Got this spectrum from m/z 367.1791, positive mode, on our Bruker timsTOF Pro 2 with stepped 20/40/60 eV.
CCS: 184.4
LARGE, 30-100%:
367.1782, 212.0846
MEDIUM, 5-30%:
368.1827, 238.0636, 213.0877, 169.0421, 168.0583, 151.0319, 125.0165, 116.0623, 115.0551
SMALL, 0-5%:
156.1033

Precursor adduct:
[M+H]+
What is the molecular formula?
C19H27ClN2O3
Report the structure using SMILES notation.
CC1C(c2cccc(Cl)c2)OCCN1C(=O)NCCC1CCCOC1
